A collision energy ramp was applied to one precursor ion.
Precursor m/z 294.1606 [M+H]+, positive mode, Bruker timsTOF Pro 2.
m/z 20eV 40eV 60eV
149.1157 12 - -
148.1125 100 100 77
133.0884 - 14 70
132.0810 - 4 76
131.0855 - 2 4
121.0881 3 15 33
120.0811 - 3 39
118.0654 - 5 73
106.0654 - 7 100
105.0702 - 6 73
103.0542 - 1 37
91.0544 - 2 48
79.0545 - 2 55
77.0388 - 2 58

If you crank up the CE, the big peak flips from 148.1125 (C10H14N+) to 106.0654 (C7H8N+).
Q: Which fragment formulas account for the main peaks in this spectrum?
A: 148.1125 C10H14N+; 133.0884 C9H11N+; 132.0810 C9H10N+; 121.0881 C8H11N+; 120.0811 C8H10N+; 118.0654 C8H8N+; 106.0654 C7H8N+; 105.0702 C8H9+
Q: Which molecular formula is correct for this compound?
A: C18H19N3O
Q: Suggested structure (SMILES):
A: Cc1cccc(NC(C)C(=O)Nc2cccc(C#N)c2)c1C
Q: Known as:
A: N-(3-cyanophenyl)-2-[(2,3-dimethylphenyl)amino]propanamide
